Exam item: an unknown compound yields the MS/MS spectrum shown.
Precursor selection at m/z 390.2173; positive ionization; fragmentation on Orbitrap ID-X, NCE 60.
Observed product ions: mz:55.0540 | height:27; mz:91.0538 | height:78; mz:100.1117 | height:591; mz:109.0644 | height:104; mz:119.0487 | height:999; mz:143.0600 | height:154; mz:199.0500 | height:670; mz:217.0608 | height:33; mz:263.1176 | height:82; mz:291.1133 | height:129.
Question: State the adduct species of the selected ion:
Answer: [M+H]+
Question: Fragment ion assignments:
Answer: 291.1133 C18H15N2O2+, 199.0500 C11H7N2O2+, 143.0600 C9H7N2+, 119.0487 C8H7O+, 100.1117 C6H14N+
Question: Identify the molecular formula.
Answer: C24H27N3O2
Question: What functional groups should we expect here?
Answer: amide, benzene ring, indole, piperidine
Question: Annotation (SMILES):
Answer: Cc1cccc(C(=O)Nc2c(C(=O)N3CCC(C)CC3)[nH]c3ccc(C)cc23)c1
